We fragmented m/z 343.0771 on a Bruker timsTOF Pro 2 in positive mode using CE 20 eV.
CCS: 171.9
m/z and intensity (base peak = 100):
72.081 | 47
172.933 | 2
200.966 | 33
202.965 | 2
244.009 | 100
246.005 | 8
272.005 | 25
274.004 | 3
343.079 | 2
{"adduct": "[M+H]+", "neutral_mass": "342.0691", "precursor_ion": "C13H20BrN4O2+", "fragments": "272.005 C9H11BrN3O2+, 244.009 C8H11BrN3O+, 200.966 C6H6BrN2O+, 72.081 C4H10N+", "neutral_losses": "C4H9N (pyrrolidine) to 272.005", "formula": "C13H19BrN4O2", "rdbe": "6", "groups": "amide, pyrrolidine, pyrazole, aryl bromide", "smiles": "CCn1ncc(Br)c1C(=O)NC(C)C(=O)N1CCCC1"}
